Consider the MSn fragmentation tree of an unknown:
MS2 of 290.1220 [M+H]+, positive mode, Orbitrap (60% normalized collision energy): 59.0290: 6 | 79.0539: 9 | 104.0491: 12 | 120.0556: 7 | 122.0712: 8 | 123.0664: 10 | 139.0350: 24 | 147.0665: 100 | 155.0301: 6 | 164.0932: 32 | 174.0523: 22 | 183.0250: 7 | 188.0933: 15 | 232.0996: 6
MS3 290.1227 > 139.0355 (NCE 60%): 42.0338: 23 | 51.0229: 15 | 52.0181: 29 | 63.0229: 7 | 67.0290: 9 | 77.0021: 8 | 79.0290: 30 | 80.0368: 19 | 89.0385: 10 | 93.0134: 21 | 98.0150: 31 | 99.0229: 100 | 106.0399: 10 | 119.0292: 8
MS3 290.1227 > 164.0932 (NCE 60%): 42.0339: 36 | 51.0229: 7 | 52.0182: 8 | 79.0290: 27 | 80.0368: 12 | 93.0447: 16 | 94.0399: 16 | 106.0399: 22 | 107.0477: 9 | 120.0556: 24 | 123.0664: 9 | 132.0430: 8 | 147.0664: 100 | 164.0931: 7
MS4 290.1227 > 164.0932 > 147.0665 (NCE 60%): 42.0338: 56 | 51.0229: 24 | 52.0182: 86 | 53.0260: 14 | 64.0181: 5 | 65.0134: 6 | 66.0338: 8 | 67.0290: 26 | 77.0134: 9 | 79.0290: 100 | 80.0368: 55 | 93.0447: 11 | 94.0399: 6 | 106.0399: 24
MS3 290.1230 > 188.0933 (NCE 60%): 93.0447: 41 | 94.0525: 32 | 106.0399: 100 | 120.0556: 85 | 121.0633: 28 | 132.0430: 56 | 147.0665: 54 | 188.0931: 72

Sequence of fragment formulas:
C11H15F3N5O+ -(C4H5F3O)-> C7H10N5+ -(H3N)-> C7H7N4+
C11H15F3N5O+ -(C2H5F3O)-> C9H10N5+
- Based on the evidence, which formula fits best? C11H14F3N5O
- Compound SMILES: Cc1nc(NC(CO)CC(F)(F)F)c2cnn(C)c2n1
